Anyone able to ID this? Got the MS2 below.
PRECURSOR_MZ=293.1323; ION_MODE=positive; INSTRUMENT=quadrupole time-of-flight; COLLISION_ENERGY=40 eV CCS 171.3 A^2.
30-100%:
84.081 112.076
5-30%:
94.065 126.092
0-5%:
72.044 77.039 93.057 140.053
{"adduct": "[M+H]+", "formula": "C15H20N2O2S", "groups": "amide; thioether; benzene ring; piperidine", "smiles": "CSc1ccccc1NC(=O)C1CCN(C(C)=O)CC1", "name": "1-acetyl-N-[2-(methylsulfanyl)phenyl]piperidine-4-carboxamide"}
